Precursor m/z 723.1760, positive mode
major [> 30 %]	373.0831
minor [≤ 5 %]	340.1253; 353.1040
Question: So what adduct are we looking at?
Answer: [2M+Na]+
Question: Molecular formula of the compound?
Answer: C16H18N2O5S
Question: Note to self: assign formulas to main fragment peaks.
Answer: 373.0831 C16H18N2NaO5S+
Question: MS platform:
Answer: Bruker timsTOF Pro 2
Question: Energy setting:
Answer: 20 eV
Question: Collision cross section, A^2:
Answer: 254.1
